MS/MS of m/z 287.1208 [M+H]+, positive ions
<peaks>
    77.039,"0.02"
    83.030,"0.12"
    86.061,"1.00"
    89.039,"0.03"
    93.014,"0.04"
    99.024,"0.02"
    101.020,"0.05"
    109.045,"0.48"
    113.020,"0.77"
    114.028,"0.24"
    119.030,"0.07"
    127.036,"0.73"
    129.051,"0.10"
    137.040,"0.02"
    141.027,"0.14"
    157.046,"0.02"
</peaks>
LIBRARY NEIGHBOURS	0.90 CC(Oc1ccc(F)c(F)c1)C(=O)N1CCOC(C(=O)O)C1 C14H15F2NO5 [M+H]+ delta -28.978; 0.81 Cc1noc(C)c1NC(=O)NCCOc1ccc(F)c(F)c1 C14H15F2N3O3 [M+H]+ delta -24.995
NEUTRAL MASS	286.1129
CANDIDATE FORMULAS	C14H20FO3P (+0.4 ppm), C13H16F2N2O3 (+2.2 ppm), C11H21F2O4P (-3.6 ppm), C10H20F2N2O3S (-9.6 ppm); 30 CHNOPSFCl formulas within 10 ppm
FORMULA	C13H16F2N2O3
GROUPS	amide, benzene ring, aryl fluoride
SMILES	CC(Oc1ccc(F)c(F)c1)C(=O)NCCCC(N)=O
INSTRUMENT	Bruker timsTOF Pro 2
COLLISION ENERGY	60 eV
CCS	165.8
